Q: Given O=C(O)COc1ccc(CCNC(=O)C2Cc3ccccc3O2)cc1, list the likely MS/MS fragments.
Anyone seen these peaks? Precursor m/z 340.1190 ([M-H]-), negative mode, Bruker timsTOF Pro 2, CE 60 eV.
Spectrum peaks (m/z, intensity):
strong (>30%): 119.0500 [C8H7O-]
medium (5-30%): 117.0345 [C8H5O-] 144.0454 [C9H6NO-] 162.0563 [C9H8NO2-]
weak (<5%): 93.0345 [C6H5O-]
